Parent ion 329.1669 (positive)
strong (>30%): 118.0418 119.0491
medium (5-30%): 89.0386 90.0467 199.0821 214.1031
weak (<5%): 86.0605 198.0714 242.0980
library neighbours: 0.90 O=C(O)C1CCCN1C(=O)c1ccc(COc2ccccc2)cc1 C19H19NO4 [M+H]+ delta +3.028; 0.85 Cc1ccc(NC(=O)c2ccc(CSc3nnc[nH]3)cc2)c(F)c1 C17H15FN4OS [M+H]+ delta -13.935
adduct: [M+H]+
candidate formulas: C21H25ClO (+0.7 ppm), C10H23F2N6O2P (+2.5 ppm), C19H21FN2O2 (+2.8 ppm), C9H25FN8S2 (-9.6 ppm); 43 CHNOPSFCl formulas within 10 ppm
formula: C19H21FN2O2
smiles: C(=O)(Nc1ccc(C)c(F)c1)c1ccc(CN2CCOCC2)cc1
instrument: Bruker timsTOF Pro 2
collision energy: 40 eV
ccs: 191.2
